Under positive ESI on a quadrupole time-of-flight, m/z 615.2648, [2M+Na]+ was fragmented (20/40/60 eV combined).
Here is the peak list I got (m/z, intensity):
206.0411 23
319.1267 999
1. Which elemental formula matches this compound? C14H20N2O5
2. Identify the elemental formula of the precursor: C28H40N4NaO10+
3. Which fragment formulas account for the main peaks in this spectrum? 319.1267 C14H20N2NaO5+
